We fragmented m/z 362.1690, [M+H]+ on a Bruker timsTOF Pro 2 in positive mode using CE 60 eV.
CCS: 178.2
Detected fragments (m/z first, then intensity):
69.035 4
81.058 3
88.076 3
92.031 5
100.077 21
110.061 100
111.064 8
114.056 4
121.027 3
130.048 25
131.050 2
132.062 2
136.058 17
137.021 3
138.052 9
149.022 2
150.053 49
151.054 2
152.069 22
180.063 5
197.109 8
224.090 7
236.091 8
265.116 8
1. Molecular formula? C16H22F3N3O3
2. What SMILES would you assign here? Cc1nc(CN2CC(C(=O)N3CCOCC3)C(C(F)(F)F)C2)oc1C
3. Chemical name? rac-4-[(3R,4R)-1-[(4,5-dimethyl-1,3-oxazol-2-yl)methyl]-4-(trifluoromethyl)pyrrolidine-3-carbonyl]morpholine
